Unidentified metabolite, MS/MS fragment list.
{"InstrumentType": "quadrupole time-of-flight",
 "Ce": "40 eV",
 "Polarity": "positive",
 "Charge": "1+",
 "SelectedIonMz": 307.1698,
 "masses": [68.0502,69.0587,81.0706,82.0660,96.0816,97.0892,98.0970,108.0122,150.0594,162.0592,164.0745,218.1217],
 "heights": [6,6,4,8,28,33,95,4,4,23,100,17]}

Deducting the [M+H]+ adduct from the precursor gives 307.1698 - 1.0073 = 306.1625 Da.
Formula: C13H26N2O4S, +3.9 ppm, RDBE 2 (one of 23 candidates at 10 ppm).
Fragment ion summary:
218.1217 C10H20NO2S+, loss of C3H7NO2
164.0745 C6H14NO2S+, loss of C7H13NO2
162.0592 C6H12NO2S+, loss of C7H15NO2
98.0970 C6H12N+, loss of C7H15NO4S
97.0892 C6H11N+, loss of C7H16NO4S
96.0816 C6H10N+, loss of C7H17NO4S
82.0660 C5H8N+, loss of C8H19NO4S
Which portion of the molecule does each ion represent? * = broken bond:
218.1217 *C1CCCN(S(=O)(=O)CCCC)CC1
98.0970 *C1CCCN(*)CC1
97.0892 *C1CCCN(*)CC1
96.0816 *C1CCCN(*)CC1
Compound: CCCCS(=O)(=O)N1CCCC(N(C)CC(=O)O)CC1; Formula: C13H26N2O4S
